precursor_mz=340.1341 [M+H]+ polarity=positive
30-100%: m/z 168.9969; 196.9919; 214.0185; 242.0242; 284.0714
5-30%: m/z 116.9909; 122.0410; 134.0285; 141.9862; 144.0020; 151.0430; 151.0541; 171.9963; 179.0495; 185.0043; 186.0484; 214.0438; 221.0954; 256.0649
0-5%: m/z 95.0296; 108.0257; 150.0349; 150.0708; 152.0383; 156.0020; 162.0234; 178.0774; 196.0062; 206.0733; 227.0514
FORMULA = C15H19ClFN5O
FRAGMENTS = 284.0714 C11H12ClFN5O+; 242.0242 C8H6ClFN5O+; 171.9963 C7H4ClFNO+; 144.0020 C6H4ClFN+; 141.9862 C6H2ClFN+
GROUPS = amide, benzene ring, aryl fluoride, aryl chloride
SMILES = CC(C)N(C(=O)c1nnn(C(C)(C)C)n1)c1ccc(F)cc1Cl
INSTRUMENT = Bruker timsTOF Pro 2
COLLISION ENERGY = stepped 20/40/60 eV
CCS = 267.7
